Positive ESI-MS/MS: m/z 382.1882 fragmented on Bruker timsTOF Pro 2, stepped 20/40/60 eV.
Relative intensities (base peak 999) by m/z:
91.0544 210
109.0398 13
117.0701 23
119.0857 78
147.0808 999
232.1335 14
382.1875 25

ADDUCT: [M+H]+
FORMULA: C20H23N5O3
SMILES: C1COCC(c2noc(-c3cnn(C)c3)n2)N1C(=O)c1ccc(CCC)cc1
